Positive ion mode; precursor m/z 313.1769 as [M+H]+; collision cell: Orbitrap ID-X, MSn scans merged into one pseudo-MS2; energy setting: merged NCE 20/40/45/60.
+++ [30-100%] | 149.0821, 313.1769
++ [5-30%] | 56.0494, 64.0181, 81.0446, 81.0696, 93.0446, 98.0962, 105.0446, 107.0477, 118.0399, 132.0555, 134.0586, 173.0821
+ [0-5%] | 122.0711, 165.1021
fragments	173.0821 C9H9N4+, 149.0821 C7H9N4+, 134.0586 C6H6N4+, 118.0399 C6H4N3+, 107.0477 C5H5N3+, 105.0446 C6H5N2+, 98.0962 C6H12N+, 64.0181 C4H2N+
formula	C16H20N6O
rdbe	10
class	Piperidines / N-acylpiperidines
smiles	CC1CCN(C(=O)CC#N)CC1N(C)c1ncnc2[nH]ccc12
name	Tofacitinib
